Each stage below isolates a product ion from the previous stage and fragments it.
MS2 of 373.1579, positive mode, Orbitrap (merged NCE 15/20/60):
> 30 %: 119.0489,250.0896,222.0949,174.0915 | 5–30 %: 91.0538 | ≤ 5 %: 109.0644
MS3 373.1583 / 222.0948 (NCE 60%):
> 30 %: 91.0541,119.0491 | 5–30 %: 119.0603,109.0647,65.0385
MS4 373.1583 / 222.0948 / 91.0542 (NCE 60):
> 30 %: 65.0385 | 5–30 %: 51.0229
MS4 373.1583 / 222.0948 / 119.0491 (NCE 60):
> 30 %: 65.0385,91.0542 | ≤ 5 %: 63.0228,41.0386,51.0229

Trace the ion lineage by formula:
C20H25N2O3S+, minus C8H9NO2 gives C12H16NOS+, minus C5H9NOS gives C7H7+
C20H25N2O3S+, minus C8H9NO2 gives C12H16NOS+, minus C4H9NS gives C8H7O+
{"adduct": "[M+H]+", "formula": "C20H24N2O3S", "smiles": "c1cc(NC(=O)C(CCSC)NC(=O)c2ccc(C)cc2)ccc1OC"}
